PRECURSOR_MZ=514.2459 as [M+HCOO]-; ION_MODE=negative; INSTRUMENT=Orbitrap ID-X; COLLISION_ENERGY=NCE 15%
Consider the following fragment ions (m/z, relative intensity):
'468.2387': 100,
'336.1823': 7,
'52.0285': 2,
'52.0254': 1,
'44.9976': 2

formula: C28H31N5O2
class: Organoheterocyclic compounds / Pyrrolopyrimidines
groups: lactam, phenol, tertiary amine, aniline nitrogen, benzene ring, pyrrolidine, pyrimidine
smiles: CC1(C)C(=O)N(C2CCc3c(O)cccc32)c2nc(Nc3cccc(CN4CCCC4)c3)ncc21
